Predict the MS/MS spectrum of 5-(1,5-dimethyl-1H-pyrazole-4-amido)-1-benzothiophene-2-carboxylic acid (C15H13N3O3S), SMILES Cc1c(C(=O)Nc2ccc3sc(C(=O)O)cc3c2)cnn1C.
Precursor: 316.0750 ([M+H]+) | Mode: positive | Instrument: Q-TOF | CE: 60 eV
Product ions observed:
123.0561 100%, 165.0013 9%, 82.0294 8%, 121.0114 4%, 192.0126 4%,
137.0059 4%
CCS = 177.4
